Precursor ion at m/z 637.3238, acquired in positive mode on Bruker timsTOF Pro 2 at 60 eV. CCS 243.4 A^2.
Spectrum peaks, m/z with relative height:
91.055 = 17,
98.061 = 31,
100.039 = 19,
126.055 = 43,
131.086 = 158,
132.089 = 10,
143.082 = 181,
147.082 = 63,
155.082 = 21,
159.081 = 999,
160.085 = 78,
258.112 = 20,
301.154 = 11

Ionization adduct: [2M+H]+. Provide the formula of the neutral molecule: C17H22N2O4. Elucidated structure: Cc1cccc(CC(CNC(=O)C2CC(=O)N(C)C2)C(=O)O)c1.
